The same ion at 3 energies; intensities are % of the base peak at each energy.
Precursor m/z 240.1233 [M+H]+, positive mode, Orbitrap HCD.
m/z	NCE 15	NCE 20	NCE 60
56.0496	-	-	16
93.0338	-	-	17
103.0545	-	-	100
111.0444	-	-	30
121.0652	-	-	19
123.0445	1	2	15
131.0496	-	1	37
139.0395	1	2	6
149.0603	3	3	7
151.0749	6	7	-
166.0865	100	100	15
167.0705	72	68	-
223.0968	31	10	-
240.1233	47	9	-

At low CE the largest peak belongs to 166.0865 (C9H12NO2+); by high CE, 103.0545 (C8H7+) is largest.
fragments	223.0968 C12H15O4+; 167.0705 C9H11O3+; 166.0865 C9H12NO2+; 131.0496 C9H7O+; 123.0445 C7H7O2+; 121.0652 C8H9O+; 111.0444 C6H7O2+; 103.0545 C8H7+
formula	C12H17NO4
class	Benzenoids > Benzene and substituted derivatives > Phenethylamines
smiles	CCOC(=O)C(C)(N)Cc1ccc(O)c(O)c1
name	Methyldopate
